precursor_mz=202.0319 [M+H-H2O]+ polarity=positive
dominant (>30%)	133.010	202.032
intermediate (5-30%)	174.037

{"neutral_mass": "219.0354", "candidate_formulas": "C11H9NO2S (-1.0 ppm), C5H8F3NO5 (-1.2 ppm), C8H7F2NO4 (+4.0 ppm); 7 CHNOPSFCl formulas within 5 ppm", "formula": "C11H9NO2S", "fragments": "174.037 C10H8NS+", "groups": "carboxylic acid; benzene ring; thiazole", "name": "2-methyl-4-phenyl-1,3-thiazole-5-carboxylic Acid", "smiles": "Cc1nc(-c2ccccc2)c(C(=O)O)s1", "instrument": "Orbitrap ID-X", "collision_energy": "NCE 20%"}
